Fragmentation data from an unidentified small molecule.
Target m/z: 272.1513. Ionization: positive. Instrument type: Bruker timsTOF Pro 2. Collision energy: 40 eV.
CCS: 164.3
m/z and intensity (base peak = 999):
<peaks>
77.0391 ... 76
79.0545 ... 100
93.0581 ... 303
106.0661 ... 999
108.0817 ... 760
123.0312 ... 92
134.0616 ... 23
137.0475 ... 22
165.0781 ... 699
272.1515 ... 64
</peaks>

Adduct [M+H]+ -> M = 272.1513 - 1.0073 = 271.1440 Da
Exam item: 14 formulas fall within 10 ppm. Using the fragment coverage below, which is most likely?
C11H18FN5O2 -1.6 ppm, 100%
C14H17N5O +2.6 ppm, 100%
C12H22N3O2P -3.5 ppm, 100%
Tied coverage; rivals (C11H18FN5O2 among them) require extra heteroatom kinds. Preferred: C14H17N5O, +2.6 ppm, RDBE 9.
How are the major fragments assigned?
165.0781 C7H9N4O+, loss of C7H9N
123.0312 C4H3N4O+, loss of C10H15N
108.0817 C7H10N+, loss of C7H8N4O
106.0661 C7H8N+, loss of C7H10N4O
93.0581 C6H7N+, loss of C8H11N4O
77.0391 C6H5+, loss of C8H13N5O
Substructure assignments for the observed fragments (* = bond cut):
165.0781 *C(=O)Nc1nnc2n1CCCC2
108.0817 *c1cc(CC)ccn1
106.0661 *c1cc(CC)ccn1
93.0581 *Cc1ccnc(*)c1
The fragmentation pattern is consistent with CCc1ccnc(C(=O)Nc2nnc3n2CCCC3)c1, formula C14H17N5O.
